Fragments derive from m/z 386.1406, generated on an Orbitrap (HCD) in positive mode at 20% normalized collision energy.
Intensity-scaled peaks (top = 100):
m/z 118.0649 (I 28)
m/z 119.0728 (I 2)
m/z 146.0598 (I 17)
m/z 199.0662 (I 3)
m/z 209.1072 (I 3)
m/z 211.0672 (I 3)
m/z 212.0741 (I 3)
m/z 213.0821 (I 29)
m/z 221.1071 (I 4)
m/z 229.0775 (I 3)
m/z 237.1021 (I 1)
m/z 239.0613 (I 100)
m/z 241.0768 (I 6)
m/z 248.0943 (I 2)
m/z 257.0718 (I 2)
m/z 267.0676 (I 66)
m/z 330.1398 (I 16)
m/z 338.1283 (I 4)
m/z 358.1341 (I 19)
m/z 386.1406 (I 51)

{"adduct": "[M+H]+", "formula": "C22H16FN5O", "smiles": "O=C(c1nnn(-c2ccccc2F)c1-c1ccccn1)N1CCc2ccccc21"}
